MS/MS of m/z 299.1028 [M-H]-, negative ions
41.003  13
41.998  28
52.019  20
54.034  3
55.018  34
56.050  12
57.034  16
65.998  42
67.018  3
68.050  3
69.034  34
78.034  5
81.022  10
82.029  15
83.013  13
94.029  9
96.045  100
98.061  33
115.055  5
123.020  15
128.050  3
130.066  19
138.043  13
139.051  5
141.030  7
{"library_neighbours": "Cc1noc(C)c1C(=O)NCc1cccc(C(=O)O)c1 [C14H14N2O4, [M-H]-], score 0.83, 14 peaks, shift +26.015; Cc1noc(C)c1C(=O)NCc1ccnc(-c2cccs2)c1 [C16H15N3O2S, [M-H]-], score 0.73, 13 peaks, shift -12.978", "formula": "C16H16N2O4", "groups": "carboxylic acid; amide; benzene ring", "smiles": "Cc1noc(C)c1C(=O)NC1(C(=O)O)CCc2ccccc21", "instrument": "Orbitrap ID-X", "collision_energy": "60% (normalized)"}
